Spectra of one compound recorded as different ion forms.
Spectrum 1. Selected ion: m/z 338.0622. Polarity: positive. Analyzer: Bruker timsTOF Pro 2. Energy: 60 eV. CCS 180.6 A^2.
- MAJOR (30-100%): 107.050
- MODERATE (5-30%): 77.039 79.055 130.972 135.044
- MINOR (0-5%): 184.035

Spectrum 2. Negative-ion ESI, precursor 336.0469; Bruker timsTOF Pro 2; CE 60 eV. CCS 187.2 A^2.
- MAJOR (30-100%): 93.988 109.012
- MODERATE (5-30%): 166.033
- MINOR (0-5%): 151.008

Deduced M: 337.0549 from 338.0622 as [M+H]+; 337.0542 from 336.0469 as [M-H]-.
Give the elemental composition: C16H16ClNO3S
Annotated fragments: from the [M-H]- precursor, 166.033 C8H8NOS-; 151.008 C7H5NOS-; 109.012 C6H5S-; 93.988 C5H2S-
Any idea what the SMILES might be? CN(Cc1ccc(C(=O)O)cc1)C(=O)CCc1ccc(Cl)s1
